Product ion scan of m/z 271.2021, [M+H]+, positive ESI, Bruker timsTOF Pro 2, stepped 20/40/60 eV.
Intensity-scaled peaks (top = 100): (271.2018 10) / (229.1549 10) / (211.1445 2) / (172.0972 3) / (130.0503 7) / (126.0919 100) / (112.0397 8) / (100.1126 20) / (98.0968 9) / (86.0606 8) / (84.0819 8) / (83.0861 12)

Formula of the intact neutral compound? C14H26N2O3
Best-matching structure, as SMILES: CC1CCCN(C(=O)NCCCC(=O)OC(C)C)C1
